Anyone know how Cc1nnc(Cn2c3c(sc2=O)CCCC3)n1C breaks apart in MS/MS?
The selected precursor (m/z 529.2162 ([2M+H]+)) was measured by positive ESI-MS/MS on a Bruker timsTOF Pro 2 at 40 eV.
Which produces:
# TALL, > 30 %
265.1101 [C12H17N4OS+]
# MEDIUM, 5–30 %
112.0850 [C5H10N3+]
# SHORT, ≤ 5 %
147.0655; 111.0789
